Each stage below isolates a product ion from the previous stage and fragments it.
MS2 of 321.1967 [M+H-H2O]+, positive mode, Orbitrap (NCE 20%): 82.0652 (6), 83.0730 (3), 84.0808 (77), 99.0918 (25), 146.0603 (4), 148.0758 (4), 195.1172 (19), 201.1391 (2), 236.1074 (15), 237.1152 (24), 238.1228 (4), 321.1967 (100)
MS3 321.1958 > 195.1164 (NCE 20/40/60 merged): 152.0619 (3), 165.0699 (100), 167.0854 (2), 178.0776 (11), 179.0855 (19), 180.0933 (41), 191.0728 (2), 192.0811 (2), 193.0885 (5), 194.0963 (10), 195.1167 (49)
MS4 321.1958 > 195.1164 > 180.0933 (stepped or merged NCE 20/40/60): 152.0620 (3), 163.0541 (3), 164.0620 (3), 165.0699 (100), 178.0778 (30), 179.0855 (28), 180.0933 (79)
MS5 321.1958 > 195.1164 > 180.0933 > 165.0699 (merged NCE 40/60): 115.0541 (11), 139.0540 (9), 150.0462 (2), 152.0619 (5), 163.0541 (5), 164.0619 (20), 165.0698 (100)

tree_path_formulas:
C21H25N2O+ -(C6H10N2O)-> C15H15+ -(CH3)-> C14H12+ -(CH3)-> C13H9+
What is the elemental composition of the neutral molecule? C21H26N2O2. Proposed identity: 2-hydroxy-2,2-bis(3-methylphenyl)-N-(1-piperidinyl)acetamide. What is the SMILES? Cc1cccc(C(O)(C(=O)NN2CCCCC2)c2cccc(C)c2)c1.
